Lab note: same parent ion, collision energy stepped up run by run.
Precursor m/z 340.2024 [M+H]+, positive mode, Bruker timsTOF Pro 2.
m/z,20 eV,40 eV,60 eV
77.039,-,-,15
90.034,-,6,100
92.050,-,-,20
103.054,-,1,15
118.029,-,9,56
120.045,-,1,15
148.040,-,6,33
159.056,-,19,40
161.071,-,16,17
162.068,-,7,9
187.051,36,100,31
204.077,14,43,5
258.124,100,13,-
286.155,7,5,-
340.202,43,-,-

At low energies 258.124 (C14H16N3O2+) dominates the spectrum; 90.034 (C6H4N+) does so at high energies.
- Peak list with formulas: 258.124 C14H16N3O2+, 204.077 C10H10N3O2+, 187.051 C10H7N2O2+, 161.071 C9H9N2O+, 159.056 C9H7N2O+, 92.050 C6H6N+, 90.034 C6H4N+, 77.039 C6H5+
- Give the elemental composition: C20H25N3O2
- Resolved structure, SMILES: Cc1nnc(-c2cccc(C(=O)N(CC3CC3)C3CCCCC3)c2)o1
